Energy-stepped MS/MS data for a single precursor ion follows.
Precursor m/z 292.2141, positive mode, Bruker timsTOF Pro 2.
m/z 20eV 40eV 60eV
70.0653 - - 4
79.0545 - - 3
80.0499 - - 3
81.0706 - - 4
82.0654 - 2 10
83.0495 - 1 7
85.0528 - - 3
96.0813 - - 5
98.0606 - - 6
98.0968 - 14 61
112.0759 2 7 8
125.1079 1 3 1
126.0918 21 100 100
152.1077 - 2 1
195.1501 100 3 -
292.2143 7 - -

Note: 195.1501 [C11H19N2O+] is the top peak at low CE, replaced by 126.0918 [C7H12NO+] once the energy is high.
adduct: [M+H]+
fragments: 195.1501 C11H19N2O+; 126.0918 C7H12NO+; 98.0968 C6H12N+; 82.0654 C5H8N+
formula: C15H25N5O
smiles: CCc1nncn1CCNC(=O)C1CCCNC1C1CC1
